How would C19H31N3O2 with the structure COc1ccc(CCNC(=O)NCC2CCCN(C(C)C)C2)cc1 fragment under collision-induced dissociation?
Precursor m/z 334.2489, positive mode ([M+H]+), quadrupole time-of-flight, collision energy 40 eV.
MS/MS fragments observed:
strong (>30%): 183.150 [C10H19N2O+] 141.103 [C7H13N2O+]
medium (5-30%): 140.144 [C9H18N+] 98.097 [C6H12N+] 135.081 [C9H11O+] 86.097 [C5H12N+] 96.081 [C6H10N+] 157.170 [C9H21N2+]
weak (<5%): 138.128 [C9H16N+] 81.070 [C6H9+] 105.070 [C8H9+]
